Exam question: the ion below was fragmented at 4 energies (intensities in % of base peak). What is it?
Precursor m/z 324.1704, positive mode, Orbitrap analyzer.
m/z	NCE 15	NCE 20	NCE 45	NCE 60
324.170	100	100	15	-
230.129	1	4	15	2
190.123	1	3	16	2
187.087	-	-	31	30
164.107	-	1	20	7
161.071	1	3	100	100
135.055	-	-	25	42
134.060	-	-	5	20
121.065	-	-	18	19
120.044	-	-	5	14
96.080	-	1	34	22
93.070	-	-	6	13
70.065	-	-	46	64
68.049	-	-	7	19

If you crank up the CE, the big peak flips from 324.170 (C19H22N3O2+) to 161.071 (C9H9N2O+).
ADDUCT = [M+H]+
FRAGMENTS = 230.129 C13H16N3O+, 190.123 C12H16NO+, 187.087 C11H11N2O+, 164.107 C10H14NO+, 161.071 C9H9N2O+, 135.055 C7H7N2O+, 134.060 C8H8NO+, 121.065 C8H9O+
FORMULA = C19H21N3O2
SMILES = c1ccc(OCCN2CCN(c3nc4ccccc4o3)CC2)cc1
